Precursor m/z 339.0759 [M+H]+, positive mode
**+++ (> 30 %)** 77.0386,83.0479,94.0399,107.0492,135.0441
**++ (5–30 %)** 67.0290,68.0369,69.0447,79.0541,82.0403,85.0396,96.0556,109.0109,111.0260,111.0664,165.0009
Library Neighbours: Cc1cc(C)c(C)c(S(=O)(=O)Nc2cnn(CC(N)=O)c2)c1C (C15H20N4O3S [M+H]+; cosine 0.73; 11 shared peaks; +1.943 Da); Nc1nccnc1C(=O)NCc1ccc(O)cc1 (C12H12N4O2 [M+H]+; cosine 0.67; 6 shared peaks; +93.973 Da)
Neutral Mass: 338.0685
Candidate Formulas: C13H14N4O5S (+0.4 ppm), C17H6N8O (+6.4 ppm), C9H7F5N8O (+6.9 ppm), C11H13F3N4O3S (+7.6 ppm), C13H21Cl2N2O2P (-9.3 ppm); 111 CHNOPSFCl formulas within 10 ppm
Formula: C13H14N4O5S
Fragments: 135.0441 C8H7O2+, 107.0492 C7H7O+, 96.0556 C4H6N3+, 94.0399 C4H4N3+, 77.0386 C6H5+
Diagnostic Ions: 77.0386 = phenyl
Groups: carboxylic acid; amide; sulfonamide; benzene ring; pyrazole
Smiles: Cc1cc(C(=O)O)ccc1S(=O)(=O)Nc1cnn(CC(N)=O)c1
Name: 4-{[1-(carbamoylmethyl)-1H-pyrazol-4-yl]sulfamoyl}-3-methylbenzoic acid
Instrument: Bruker timsTOF Pro 2
Collision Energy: 60 eV
Ccs: 182.7
